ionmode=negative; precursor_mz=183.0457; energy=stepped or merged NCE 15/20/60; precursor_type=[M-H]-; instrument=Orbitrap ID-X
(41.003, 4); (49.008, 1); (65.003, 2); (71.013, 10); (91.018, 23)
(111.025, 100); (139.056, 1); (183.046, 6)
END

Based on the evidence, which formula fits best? C9H9FO3. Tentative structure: OC(=O)C(C)Oc1cccc(F)c1. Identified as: 2-(3-fluorophenoxy)propanoic acid.
